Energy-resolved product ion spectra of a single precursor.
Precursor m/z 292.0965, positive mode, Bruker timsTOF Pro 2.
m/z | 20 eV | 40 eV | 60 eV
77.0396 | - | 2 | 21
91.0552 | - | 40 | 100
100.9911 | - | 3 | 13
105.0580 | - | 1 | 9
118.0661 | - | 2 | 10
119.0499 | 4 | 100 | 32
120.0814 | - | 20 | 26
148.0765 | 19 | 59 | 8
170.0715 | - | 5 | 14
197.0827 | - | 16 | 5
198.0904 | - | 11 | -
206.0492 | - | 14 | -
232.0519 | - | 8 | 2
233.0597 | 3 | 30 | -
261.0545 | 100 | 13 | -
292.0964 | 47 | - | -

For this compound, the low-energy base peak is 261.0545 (C12H10ClN4O+) and the high-energy base peak is 91.0552 (C7H7+).
{"adduct": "[M+H]+", "formula": "C13H14ClN5O", "name": "3-{[(6-amino-5-chloropyrimidin-4-yl)amino]methyl}-N-methylbenzamide", "smiles": "CNC(=O)c1cccc(CNc2ncnc(N)c2Cl)c1"}
